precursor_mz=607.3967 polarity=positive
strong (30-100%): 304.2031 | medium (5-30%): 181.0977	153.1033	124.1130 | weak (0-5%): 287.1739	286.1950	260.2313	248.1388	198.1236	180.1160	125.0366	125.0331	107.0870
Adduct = [2M+H]+
Formula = C17H25N3O2
Smiles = CC(C)Cn1[nH]c(CC(=O)NC2C3C4CCC(C4)C23)cc1=O
Instrument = Bruker timsTOF Pro 2
Collision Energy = stepped 20/40/60 eV
Ccs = 285.2
